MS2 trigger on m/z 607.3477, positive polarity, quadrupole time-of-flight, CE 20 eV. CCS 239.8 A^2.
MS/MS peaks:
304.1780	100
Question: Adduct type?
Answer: [2M+H]+
Question: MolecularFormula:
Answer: C15H21N5O2
Question: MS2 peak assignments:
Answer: 304.1780 C15H22N5O2+
